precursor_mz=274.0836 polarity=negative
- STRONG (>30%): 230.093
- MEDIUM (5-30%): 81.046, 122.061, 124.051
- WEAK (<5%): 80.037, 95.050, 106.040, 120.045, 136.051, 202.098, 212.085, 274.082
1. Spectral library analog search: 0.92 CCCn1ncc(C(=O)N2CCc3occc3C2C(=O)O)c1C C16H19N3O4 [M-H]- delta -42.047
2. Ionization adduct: [M-H]-
3. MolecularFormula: C13H13N3O4
4. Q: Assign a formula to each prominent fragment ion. 230.093 C12H12N3O2-, 122.061 C7H8NO-, 81.046 C4H5N2-
5. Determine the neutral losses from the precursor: CO2 (carbon dioxide) to 230.093
6. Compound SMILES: Cc1ncc(C(=O)N2CCc3occc3C2C(=O)O)[nH]1
7. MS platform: Bruker timsTOF Pro 2
8. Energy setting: stepped 20/40/60 eV
9. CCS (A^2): 161.0
